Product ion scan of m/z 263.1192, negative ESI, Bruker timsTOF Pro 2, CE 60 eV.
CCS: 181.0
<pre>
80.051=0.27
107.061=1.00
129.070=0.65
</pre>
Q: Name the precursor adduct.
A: [M-H]-
Q: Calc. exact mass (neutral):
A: 264.1263
Q: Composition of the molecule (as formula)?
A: C17H16N2O
Q: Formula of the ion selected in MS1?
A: C17H15N2O-
Q: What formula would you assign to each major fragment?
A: 129.070 C10H9-, 107.061 C6H7N2-, 80.051 C5H6N-
Q: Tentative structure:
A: Cc1cncc(NC(=O)C2C3Cc4ccccc4C32)c1
Q: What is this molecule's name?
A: N-(5-methylpyridin-3-yl)-1H,1aH,6H,6aH-cyclopropa[a]indene-1-carboxamide
